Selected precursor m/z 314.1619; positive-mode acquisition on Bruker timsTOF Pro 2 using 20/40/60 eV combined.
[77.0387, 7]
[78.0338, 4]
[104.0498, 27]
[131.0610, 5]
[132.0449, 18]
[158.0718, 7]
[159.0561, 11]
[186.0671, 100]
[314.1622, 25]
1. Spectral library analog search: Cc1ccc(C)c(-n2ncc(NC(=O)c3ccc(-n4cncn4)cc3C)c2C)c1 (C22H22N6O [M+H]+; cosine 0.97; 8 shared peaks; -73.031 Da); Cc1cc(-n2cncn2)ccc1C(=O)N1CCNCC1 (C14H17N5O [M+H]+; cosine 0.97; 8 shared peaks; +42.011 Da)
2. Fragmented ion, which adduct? [M+H]+
3. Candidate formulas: C16H19N5O2 (+2.4 ppm), C13H23ClF3N3 (+4.4 ppm), C13H20F5N3 (-9.9 ppm); 28 CHNOPSFCl formulas within 10 ppm
4. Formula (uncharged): C16H19N5O2
5. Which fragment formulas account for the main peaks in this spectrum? 186.0671 C10H8N3O+, 158.0718 C9H8N3+, 132.0449 C8H6NO+, 104.0498 C7H6N+, 77.0387 C6H5+
6. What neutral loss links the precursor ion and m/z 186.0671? C6H12N2O
7. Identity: 1-{4-[(4aR,7aS)-octahydropyrrolo[3,4-b][1,4]oxazine-4-carbonyl]-3-methylphenyl}-1H-1,2,4-triazole
8. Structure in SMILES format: Cc1cc(-n2cncn2)ccc1C(=O)N1CCOC2CNCC21
